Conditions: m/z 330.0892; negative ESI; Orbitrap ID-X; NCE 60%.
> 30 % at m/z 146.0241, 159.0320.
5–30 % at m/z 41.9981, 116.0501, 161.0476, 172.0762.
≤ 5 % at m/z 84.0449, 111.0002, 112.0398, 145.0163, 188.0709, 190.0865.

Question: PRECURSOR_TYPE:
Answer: [M-H]-
Question: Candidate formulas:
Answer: C12H13N9OS (+0.3 ppm), C13H27Cl2NS2 (+0.8 ppm), C18H18ClNO3 (-3.2 ppm); 37 CHNOPSFCl formulas within 5 ppm
Question: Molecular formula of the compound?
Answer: C18H18ClNO3
Question: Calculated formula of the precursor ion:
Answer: C18H17ClNO3-
Question: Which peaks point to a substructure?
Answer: 41.9981 = cyanate
Question: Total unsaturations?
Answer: 10
Question: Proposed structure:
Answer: CCC(CO)NC(=O)c1ccccc1C(=O)c1ccc(Cl)cc1
